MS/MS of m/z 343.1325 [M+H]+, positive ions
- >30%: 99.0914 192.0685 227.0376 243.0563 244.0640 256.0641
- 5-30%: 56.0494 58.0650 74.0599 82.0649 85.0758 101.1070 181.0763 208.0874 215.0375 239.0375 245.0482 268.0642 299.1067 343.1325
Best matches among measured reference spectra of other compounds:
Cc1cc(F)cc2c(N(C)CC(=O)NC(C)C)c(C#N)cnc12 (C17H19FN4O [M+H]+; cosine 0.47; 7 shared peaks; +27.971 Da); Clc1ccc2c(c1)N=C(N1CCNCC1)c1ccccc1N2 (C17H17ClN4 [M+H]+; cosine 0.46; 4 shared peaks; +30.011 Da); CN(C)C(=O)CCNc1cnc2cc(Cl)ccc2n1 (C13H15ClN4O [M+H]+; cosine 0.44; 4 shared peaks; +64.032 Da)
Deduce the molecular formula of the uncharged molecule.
C18H19ClN4O
Product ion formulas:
256.0641 C14H11ClN3+, 244.0640 C13H11ClN3+, 227.0376 C13H8ClN2+, 192.0685 C13H8N2+, 99.0914 C5H11N2+
What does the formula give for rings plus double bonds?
11
Which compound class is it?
Dibenzodiazepines
Structural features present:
aniline nitrogen, benzene ring, piperazine, aryl chloride
Inferred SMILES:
C[N+]1([O-])CCN(C2=Nc3cc(Cl)ccc3Nc3ccccc32)CC1
Annotated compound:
Clozapine N-oxide
Instrument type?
Orbitrap ID-X
CE:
NCE 20/30/60 merged
